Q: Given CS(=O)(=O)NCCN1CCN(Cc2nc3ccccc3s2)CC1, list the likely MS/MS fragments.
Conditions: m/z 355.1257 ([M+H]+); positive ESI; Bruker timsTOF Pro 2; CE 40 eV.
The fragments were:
70.0660	15	C4H8N+
97.0764	20	C5H9N2+
98.0843	100	C5H10N2+
111.0924	14	C6H11N2+
123.0920	15	C7H11N2+
140.1186	57	C7H14N3+
141.1263	33
220.1122	81	C8H18N3O2S+
